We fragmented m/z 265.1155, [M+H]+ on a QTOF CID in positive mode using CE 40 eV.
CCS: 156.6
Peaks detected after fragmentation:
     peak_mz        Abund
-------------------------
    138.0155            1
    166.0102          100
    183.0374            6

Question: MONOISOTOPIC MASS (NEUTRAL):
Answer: 264.1074
Question: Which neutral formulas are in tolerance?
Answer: C11H15F3N2O2 (-1.3 ppm), C14H14F2N2O (+3.0 ppm), C17H13FN2 (+7.4 ppm); 20 CHNOPSFCl formulas within 10 ppm
Question: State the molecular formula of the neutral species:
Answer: C14H14F2N2O
Question: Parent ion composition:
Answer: C14H15F2N2O+
Question: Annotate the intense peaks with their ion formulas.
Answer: 183.0374 C8H5F2N2O+, 166.0102 C8H2F2NO+
Question: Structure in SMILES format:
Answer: CC1(C)CCCN1C(=O)c1c(F)cc(C#N)cc1F
Question: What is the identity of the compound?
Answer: 4-(2,2-dimethylpyrrolidine-1-carbonyl)-3,5-difluorobenzonitrile
